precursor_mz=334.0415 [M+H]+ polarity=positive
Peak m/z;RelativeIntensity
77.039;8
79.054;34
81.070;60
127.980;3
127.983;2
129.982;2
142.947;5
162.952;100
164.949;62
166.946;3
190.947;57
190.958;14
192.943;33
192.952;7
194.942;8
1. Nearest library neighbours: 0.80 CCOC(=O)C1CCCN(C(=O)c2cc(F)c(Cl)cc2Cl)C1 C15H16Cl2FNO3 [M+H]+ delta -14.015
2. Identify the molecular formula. C14H14Cl2FNO3
3. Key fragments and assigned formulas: 190.947 C7H2Cl2FO+, 162.952 C6H2Cl2F+, 81.070 C6H9+
4. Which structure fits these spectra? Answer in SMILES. O=C(NC1CCC(C(=O)O)CC1)c1cc(F)c(Cl)cc1Cl
5. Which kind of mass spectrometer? Bruker timsTOF Pro 2
6. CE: 60 eV
7. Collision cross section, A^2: 168.4
